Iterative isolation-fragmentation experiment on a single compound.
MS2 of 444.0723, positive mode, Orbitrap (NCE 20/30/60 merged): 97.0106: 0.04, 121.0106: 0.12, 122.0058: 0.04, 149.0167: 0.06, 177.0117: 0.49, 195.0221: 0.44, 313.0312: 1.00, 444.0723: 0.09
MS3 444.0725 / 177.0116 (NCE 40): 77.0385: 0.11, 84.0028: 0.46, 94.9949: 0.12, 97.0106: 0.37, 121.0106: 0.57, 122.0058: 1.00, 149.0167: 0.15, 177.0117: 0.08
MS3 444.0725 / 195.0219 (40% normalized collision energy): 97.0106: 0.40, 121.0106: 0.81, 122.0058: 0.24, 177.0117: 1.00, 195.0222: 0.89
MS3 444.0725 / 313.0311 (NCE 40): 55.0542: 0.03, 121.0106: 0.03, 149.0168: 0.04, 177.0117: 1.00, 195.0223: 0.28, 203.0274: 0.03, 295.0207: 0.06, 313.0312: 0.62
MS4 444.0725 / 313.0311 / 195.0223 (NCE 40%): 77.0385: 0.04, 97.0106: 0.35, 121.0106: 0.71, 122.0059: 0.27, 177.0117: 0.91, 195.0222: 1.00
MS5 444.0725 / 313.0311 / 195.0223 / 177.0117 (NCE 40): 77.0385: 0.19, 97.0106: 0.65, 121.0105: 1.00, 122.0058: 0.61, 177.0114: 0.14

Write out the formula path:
C17H22N3O5S3+, minus C9H17NO4S2 gives C8H5N2OS+
C17H22N3O5S3+, minus C9H15NO3S2 gives C8H7N2O2S+
{"adduct": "[M+H]+", "formula": "C17H21N3O5S3", "smiles": "CN(C(=O)c1cc(-c2cccs2)n(C2CCS(=O)(=O)C2)n1)C1CCS(=O)(=O)C1"}
